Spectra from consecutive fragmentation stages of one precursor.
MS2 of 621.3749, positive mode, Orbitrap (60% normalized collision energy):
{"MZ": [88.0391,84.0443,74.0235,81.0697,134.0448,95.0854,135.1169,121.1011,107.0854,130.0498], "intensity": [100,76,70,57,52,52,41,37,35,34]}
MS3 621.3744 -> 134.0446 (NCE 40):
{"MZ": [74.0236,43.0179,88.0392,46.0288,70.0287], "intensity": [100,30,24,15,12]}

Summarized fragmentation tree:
C33H53N2O9+ -(C29H45NO5)-> C4H8NO4+
What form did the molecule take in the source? [M+H]+. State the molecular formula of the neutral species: C33H52N2O9. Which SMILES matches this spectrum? CC(CCC(=O)O)C1CCC2C3CCC4CC(OC(=O)C(CC(=O)O)NC(=O)CCC(N)C(=O)O)CCC4(C)C3CCC12C. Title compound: GSTO-IN-2.
